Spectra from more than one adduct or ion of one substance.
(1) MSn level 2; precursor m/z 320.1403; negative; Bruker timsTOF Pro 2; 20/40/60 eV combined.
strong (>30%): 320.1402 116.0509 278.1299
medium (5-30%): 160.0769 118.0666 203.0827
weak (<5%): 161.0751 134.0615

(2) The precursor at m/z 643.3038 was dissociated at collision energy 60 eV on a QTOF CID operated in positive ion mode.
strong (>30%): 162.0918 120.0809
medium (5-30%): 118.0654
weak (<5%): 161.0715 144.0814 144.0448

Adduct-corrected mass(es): 321.1476 from 320.1403 as [M-H]-, 321.1483 from 643.3038 as [2M+H]+.
Q: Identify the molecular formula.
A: C19H19N3O2
Q: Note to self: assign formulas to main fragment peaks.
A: from the [M-H]- precursor, 278.1299 C17H16N3O-, 203.0827 C11H11N2O2-, 160.0769 C10H10NO-, 118.0666 C8H8N-, 116.0509 C8H6N-
Q: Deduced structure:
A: CC(=O)Nc1cccc(C(C)NC(=O)c2cc3ccccc3[nH]2)c1
Q: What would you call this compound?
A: N-[1-(3-acetamidophenyl)ethyl]-1H-indole-2-carboxamide
